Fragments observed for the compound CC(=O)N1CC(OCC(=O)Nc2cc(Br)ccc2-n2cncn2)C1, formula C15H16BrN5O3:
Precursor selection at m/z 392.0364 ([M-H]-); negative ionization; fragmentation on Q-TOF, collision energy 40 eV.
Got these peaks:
small peaks, <5%: m/z 320.996 [C12H10BrN4O2-]	292.968 [C10H6BrN4O2-]	276.970	235.983	198.055	194.957	68.025 [C2H2N3-]
mid-size peaks, 5-30%: m/z 247.982	237.962	236.978 [C8H6BrN4-]	219.953 [C8H3BrN3-]	210.951	78.918 [Br-]
big peaks, >30%: m/z 209.967
Ion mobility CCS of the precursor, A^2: 194.1
